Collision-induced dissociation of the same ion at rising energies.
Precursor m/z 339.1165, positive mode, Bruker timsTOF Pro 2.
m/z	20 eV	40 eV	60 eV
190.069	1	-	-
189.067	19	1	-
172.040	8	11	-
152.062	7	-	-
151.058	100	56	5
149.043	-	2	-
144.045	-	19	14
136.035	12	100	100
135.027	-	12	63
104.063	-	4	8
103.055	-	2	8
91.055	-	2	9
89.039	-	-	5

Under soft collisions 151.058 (C9H11S+) leads; under hard collisions 136.035 (C8H8S+) leads.
adduct: [M+H]+
formula: C19H18N2O2S
smiles: c1ccc(SC)c(C(C)NC(=O)c2cc3ccccc3c(=O)[nH]2)c1
